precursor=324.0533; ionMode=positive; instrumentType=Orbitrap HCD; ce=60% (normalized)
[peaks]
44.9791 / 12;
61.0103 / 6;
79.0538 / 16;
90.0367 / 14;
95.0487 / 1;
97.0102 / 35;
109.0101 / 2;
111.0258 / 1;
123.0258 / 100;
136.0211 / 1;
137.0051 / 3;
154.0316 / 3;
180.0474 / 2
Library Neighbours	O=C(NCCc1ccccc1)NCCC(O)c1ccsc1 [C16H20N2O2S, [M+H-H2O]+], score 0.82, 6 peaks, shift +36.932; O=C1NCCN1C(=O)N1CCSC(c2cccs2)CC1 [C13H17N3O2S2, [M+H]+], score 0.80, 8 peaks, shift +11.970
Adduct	[M+H]+
Neutral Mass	323.0472
Formula	C15H17NOS3
Precursor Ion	C15H18NOS3+
Fragments	137.0051 C7H5OS+; 123.0258 C7H7S+; 97.0102 C5H5S+; 90.0367 C3H8NS+; 61.0103 C2H5S+; 44.9791 CHS+
Smiles	O=C(Cc1cccs1)N1CCSC(c2cccs2)CC1
